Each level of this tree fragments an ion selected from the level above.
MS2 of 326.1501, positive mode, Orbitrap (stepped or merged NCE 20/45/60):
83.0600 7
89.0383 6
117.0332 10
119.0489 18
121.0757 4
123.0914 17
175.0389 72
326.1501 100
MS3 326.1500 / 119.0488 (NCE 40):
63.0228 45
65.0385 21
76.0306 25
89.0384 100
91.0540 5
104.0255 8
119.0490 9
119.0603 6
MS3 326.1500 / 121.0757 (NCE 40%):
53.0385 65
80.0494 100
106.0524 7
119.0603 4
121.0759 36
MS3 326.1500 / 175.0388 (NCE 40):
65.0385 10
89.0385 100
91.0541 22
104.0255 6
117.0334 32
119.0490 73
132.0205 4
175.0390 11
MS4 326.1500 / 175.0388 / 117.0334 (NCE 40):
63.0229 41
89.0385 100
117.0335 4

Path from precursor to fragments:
C18H20N3O3+, minus C10H13N3O2 gives C8H7O+
C18H20N3O3+, minus C11H11NO3 gives C7H9N2+
C18H20N3O3+, minus C8H13N3 gives C10H7O3+, minus C2H2O2 gives C8H5O+
adduct: [M+H]+
formula: C18H19N3O3
name: 1-{[1-(7-methoxy-1-benzofuran-2-carbonyl)azetidin-3-yl]methyl}-2-methyl-1H-imidazole
smiles: COc1cccc2cc(C(=O)N3CC(Cn4ccnc4C)C3)oc12
